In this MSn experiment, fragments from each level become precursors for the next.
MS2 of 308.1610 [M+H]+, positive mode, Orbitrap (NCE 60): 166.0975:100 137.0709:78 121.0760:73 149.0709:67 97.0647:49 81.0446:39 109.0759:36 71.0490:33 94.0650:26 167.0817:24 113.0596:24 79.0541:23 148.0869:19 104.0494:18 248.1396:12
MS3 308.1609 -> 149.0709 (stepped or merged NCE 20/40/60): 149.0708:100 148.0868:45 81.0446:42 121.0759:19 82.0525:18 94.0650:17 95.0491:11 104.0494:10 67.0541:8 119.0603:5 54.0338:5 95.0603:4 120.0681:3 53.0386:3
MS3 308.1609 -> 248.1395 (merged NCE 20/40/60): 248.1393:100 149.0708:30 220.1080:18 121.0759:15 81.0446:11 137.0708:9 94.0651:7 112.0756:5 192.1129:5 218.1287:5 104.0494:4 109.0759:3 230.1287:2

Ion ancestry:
C15H22N3O4+ -(C7H13NO3)-> C8H9N2O+
C15H22N3O4+ -(C2H4O2)-> C13H18N3O2+
Formula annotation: C15H21N3O4. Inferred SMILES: O=C(O)CC1(NC(=O)C2CCc3cncn3C2)CCCOC1.
